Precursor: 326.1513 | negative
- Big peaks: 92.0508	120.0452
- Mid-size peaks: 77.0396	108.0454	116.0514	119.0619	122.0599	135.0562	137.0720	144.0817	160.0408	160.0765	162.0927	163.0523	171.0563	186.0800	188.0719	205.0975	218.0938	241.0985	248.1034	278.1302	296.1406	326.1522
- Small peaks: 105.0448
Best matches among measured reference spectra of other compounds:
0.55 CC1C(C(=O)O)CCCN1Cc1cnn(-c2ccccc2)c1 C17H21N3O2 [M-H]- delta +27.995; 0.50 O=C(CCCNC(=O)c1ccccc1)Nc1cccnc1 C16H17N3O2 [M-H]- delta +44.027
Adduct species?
[M-H]-
Formula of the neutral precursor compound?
C18H21N3O3
Any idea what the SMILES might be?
c1cc(CO)nc(CNC(=O)C(CC)NC(=O)c2ccccc2)c1
Which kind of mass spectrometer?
Bruker timsTOF Pro 2
Collision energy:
40 eV
CCS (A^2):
182.3
